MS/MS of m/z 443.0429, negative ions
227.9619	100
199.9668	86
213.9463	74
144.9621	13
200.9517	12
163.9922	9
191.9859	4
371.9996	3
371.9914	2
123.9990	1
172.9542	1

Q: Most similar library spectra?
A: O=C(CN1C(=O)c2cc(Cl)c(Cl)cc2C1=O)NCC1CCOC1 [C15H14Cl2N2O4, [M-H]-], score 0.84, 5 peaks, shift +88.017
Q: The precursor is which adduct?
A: [M-H]-
Q: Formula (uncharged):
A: C19H14Cl2N6O3
Q: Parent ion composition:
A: C19H13Cl2N6O3-
Q: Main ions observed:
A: 227.9619 C9H4Cl2NO2-; 213.9463 C8H2Cl2NO2-; 199.9668 C8H4Cl2NO-
Q: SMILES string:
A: c12cc(Cl)c(Cl)cc1C(=O)N(CC(=O)Nc1cccc(-c3nnnn3CC)c1)C2=O
Q: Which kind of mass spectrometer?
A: Bruker timsTOF Pro 2
Q: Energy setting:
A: 40 eV
Q: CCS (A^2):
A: 211.2
